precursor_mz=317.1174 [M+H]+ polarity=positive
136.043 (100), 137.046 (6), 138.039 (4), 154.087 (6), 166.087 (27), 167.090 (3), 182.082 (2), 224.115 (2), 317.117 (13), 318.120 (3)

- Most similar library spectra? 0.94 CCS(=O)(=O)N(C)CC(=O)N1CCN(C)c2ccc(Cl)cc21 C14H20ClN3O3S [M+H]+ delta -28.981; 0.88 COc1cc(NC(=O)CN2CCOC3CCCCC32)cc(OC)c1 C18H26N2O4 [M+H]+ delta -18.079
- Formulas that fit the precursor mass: C11H25O6PS (-2.6 ppm), C13H20N2O5S (+2.6 ppm), C18H17FO4 (-3.0 ppm), C13H20F4O2S (-6.0 ppm); 59 CHNOPSFCl formulas within 10 ppm
- Proposed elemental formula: C13H20N2O5S
- Proper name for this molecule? N-(3,5-dimethoxyphenyl)-2-(N-methylethanesulfonamido)acetamide
- Enter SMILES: CCS(=O)(=O)N(C)CC(=O)Nc1cc(OC)cc(OC)c1
- Which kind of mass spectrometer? Bruker timsTOF Pro 2
- Energy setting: 20/40/60 eV combined
- CCS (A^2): 170.5
